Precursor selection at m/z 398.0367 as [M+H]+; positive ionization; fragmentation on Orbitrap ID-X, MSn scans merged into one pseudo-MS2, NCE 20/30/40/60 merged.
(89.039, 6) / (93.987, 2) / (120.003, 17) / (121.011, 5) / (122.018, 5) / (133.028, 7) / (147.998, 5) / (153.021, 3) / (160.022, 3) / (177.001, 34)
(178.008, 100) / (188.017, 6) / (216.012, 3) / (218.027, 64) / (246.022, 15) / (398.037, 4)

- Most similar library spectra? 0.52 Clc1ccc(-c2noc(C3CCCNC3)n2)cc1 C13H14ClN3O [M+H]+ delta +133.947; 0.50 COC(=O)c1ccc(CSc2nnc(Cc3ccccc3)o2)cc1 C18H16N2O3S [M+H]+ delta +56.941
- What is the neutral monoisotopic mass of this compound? 397.0288
- What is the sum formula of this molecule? C19H12ClN3O3S
- Fragment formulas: 218.027 C11H8NO2S+, 188.017 C10H6NOS+, 89.039 C7H5+
- Structural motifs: benzene ring, thiazole, aryl chloride
- What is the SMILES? Clc1ccccc1-c1noc(Cc2nc(-c3ccc4c(c3)OCO4)cs2)n1
